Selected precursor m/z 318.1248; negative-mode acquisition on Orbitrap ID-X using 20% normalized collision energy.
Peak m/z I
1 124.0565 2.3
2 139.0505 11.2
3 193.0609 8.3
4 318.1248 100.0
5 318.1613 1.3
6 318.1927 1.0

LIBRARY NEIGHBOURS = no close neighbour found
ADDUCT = [M-H]-
CANDIDATE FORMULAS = C11H19ClFN7O (-0.9 ppm), C12H17N9S (-2.2 ppm), C9H23F2N5OS2 (+2.7 ppm), C16H18FN3O3 (-3.6 ppm), C12H14FN9O (+4.8 ppm); 21 CHNOPSFCl formulas within 5 ppm
FORMULA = C16H18FN3O3
SMILES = Cc1ccc(NC(=O)CCc2c(C)[nH]c(=O)n(C)c2=O)cc1F
